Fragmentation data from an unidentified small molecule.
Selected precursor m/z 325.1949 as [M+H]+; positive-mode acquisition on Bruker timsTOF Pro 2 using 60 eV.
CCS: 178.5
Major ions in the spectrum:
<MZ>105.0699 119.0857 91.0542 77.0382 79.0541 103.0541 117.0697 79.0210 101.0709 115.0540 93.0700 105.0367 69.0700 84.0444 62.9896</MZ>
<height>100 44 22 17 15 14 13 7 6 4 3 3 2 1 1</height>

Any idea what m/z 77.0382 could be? C6H5+
Anyone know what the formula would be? C17H28N2O2S
DBE: 5
SMILES: Cc1cccc(C(NC(=O)NC(C)CS(C)=O)C(C)(C)C)c1
